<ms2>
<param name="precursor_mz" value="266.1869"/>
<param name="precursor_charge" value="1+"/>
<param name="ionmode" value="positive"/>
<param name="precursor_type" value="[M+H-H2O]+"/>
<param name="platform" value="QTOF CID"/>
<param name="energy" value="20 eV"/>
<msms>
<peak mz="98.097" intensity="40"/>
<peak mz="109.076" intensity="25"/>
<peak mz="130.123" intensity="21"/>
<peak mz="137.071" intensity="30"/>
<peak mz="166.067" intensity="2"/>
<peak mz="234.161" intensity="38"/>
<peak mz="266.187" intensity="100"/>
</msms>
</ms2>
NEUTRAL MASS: 283.1896
PRECURSOR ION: C14H24N3O2+
FRAGMENTS: 234.161 C13H20N3O+, 137.071 C7H9N2O+, 130.123 C7H16NO+, 109.076 C6H9N2+, 98.097 C6H12N+
FORMULA: C14H25N3O3
RDBE: 4
GROUPS: amide; tertiary amine; piperidine
SMILES: CNC(=O)C1CCCCN1CC(=O)NCC1CCOC1
